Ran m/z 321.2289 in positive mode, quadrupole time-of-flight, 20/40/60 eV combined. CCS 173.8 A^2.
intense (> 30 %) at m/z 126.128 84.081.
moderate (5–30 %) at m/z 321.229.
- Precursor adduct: [M+H]+
- Assigned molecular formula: C17H28N4O2
- Which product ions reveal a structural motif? 84.081 = tetrahydropyridinium (piperidine type)
- Any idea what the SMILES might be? Cc1nc(C2CCCN(C(=O)C3CCCCN3C(C)C)C2)no1
- Putative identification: 3-(5-methyl-1,2,4-oxadiazol-3-yl)-1-[1-(propan-2-yl)piperidine-2-carbonyl]piperidine
